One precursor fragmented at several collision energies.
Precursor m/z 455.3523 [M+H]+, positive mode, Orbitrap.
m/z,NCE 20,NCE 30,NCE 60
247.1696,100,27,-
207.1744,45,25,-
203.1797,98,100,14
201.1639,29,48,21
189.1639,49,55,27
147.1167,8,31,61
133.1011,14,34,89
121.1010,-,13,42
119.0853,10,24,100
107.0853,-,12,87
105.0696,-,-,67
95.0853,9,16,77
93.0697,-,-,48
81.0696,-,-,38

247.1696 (C16H23O2+) dominates at low energy and 119.0853 (C9H11+) at high energy.
{"fragments": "247.1696 C16H23O2+, 207.1744 C14H23O+, 203.1797 C15H23+, 201.1639 C15H21+, 189.1639 C14H21+, 147.1167 C11H15+, 133.1011 C10H13+, 121.1010 C9H13+", "formula": "C30H46O3", "np_class": "Terpenoids > Triterpenoids", "smiles": "CC1CCC23CCC4(C)C5(C)CCC6C(C)(C)C(O)CCC6(C)C5C=CC4(OC2=O)C3C1C", "name": "3-Hydroxy-11-ursen-28,13-olide"}
